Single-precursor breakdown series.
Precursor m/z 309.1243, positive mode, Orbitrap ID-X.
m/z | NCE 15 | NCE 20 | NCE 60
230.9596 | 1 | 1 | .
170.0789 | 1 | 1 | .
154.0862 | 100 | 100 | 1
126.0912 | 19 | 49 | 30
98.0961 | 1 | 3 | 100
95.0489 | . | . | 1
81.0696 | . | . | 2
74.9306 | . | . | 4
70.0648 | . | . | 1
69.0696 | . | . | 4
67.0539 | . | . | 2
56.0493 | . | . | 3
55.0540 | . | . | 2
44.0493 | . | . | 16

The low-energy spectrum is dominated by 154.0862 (C8H12NO2+), the high-energy spectrum by 98.0961 (C6H12N+).
{"adduct": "[M+H]+", "formula": "C15H17FN2O4", "smiles": "c1cc(NC(=O)CN2CCCCCC2=O)cc(C(=O)O)c1F"}
